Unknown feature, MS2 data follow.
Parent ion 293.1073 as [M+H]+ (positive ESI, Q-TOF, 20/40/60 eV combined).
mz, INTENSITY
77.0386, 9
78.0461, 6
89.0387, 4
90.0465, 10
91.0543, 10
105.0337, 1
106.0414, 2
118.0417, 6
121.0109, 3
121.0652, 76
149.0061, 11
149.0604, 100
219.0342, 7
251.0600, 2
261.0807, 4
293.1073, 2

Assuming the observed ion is [M+H]+, M is 293.1073 - 1.0073 = 292.1000 Da.
39 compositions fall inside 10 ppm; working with C13H16N4O2S (+2.1 ppm; RDBE 8).
MS2 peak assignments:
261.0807 C12H13N4OS+, loss of methanol (CH4O)
219.0342 C9H7N4OS+, loss of C4H10O
149.0604 C9H9O2+, loss of C4H8N4S
149.0061 C8H5OS+, loss of C5H12N4O
121.0652 C8H9O+, loss of C5H8N4OS
91.0543 C7H7+, loss of C6H10N4O2S; benzyl/tropylium
90.0465 C7H6+, loss of C6H11N4O2S
78.0461 C6H6+, loss of C7H11N4O2S
77.0386 C6H5+, loss of C7H12N4O2S; phenyl
With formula C13H16N4O2S, the structure that explains the spectrum is COC(=O)c1ccc(CSc2nnnn2C(C)C)cc1.
